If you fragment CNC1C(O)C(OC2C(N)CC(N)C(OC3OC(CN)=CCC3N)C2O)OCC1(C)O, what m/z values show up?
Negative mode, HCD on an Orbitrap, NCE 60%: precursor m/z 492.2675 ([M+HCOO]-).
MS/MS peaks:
(44.998, 100%) (CHO2-)
(59.013, 14%) (C2H3O2-)
(70.029, 6%) (C3H4NO-)
(72.045, 16%) (C3H6NO-)
(84.045, 9%) (C4H6NO-)
